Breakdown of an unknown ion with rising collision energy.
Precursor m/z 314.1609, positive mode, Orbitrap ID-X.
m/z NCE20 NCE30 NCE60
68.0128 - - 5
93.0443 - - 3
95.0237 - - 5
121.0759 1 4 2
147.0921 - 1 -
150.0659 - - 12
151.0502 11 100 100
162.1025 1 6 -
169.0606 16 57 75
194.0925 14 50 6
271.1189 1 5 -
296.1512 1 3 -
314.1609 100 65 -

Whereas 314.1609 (C16H20N5O2+) is the most intense fragment under gentle conditions, 151.0502 (C7H7N2O2+) prevails under harsh ones.
Which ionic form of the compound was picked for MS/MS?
[M+H]+
Proposed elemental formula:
C16H19N5O2
Deduced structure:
O=C(c1cc2n(n1)CCCO2)N1CCN(c2ccccn2)CC1
